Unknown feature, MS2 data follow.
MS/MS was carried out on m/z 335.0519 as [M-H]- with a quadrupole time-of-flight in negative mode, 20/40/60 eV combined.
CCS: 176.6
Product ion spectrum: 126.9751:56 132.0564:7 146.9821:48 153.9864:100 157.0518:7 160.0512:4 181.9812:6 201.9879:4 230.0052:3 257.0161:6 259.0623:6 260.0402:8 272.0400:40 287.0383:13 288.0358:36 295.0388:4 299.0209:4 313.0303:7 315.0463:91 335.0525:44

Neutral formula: C15H11ClF2N4O. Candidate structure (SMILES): c1nn(C)c2ncc(C(=O)NCc3cc(F)c(Cl)cc3F)cc12.
